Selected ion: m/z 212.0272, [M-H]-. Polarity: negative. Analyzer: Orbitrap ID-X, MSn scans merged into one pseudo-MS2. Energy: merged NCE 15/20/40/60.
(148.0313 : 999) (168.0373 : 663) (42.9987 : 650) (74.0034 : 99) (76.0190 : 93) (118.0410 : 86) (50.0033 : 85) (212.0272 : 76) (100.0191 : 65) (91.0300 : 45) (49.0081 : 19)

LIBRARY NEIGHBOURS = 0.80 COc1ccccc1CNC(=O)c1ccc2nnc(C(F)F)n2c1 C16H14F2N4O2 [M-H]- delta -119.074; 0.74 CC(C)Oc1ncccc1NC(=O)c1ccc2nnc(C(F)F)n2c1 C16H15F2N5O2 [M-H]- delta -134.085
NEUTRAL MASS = 213.0350
FORMULA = C8H5F2N3O2
SMILES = O=C(O)c1ccc2nnc(C(F)F)n2c1
